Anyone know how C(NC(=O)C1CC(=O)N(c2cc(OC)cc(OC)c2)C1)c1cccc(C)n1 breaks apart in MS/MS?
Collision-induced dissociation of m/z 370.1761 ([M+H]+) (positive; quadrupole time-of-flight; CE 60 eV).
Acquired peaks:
> 30 %: m/z 106.066 166.087 138.068 77.039 79.054
5–30 %: m/z 122.037 151.063 123.068 150.055 109.065 136.040 108.045 137.060 107.049 176.072
